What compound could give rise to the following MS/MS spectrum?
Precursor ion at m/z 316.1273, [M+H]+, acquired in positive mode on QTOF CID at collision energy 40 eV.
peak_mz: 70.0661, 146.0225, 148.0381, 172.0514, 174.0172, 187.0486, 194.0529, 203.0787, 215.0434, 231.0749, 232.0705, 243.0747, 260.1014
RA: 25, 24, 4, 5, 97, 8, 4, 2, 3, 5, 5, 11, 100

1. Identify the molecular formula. C14H16F3N3O2
2. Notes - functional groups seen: amide, pyridine, pyrrolidine, trifluoromethyl
3. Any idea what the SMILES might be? CCC(=O)N1CCC(NC(=O)c2ccncc2C(F)(F)F)C1
